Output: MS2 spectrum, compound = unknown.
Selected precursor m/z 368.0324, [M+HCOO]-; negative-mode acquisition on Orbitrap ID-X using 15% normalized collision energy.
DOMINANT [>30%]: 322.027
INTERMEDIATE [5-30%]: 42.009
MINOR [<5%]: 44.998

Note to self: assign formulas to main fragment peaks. 322.027 C13H10Cl2N5O-
Propose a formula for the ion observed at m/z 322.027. C13H10Cl2N5O-
Write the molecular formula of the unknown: C13H11Cl2N5O
Predicted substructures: benzene ring, furan, aryl chloride
Inferred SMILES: Cn1nnnc1NCc1ccc(-c2ccc(Cl)cc2Cl)o1
